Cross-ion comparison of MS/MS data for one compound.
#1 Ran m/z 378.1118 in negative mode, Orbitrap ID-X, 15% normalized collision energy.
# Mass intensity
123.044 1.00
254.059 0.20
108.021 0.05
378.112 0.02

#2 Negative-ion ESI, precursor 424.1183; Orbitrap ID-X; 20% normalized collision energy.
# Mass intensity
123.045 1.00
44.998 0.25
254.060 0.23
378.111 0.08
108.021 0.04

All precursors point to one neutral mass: 379.1191 from 378.1118 as [M-H]-; 379.1201 from 424.1183 as [M+HCOO]-.
Predicted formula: C17H21N3O5S
Peak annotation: from the [M-H]- precursor, 254.059 C10H12N3O3S-
Top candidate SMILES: COc1ccccc1OCCNS(=O)(=O)c1cc2n(c1)CCCNC2=O
